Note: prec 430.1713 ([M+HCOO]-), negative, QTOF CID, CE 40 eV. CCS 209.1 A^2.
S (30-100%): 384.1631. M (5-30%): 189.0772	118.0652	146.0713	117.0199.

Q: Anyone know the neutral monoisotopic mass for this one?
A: 385.1714
Q: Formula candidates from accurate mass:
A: C12H28FN7O2S2 (+0.3 ppm), C13H28ClN5O6 (+0.7 ppm), C14H29ClFN5O2S (+4.3 ppm), C20H21F2N5O (+4.4 ppm), C20H19N9 (-8.4 ppm); 72 CHNOPSFCl formulas within 10 ppm
Q: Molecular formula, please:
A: C20H21F2N5O
Q: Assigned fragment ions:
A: 384.1631 C20H20F2N5O-; 189.0772 C9H9N4O-; 146.0713 C8H8N3-; 118.0652 C8H8N-
Q: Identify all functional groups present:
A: amide, aniline nitrogen, benzene ring, pyrrolidine, aryl fluoride
Q: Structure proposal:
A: C1(CNC(=O)c2ccc3c(c2)nnn3CC)CCN(c2ccc(F)c(F)c2)C1
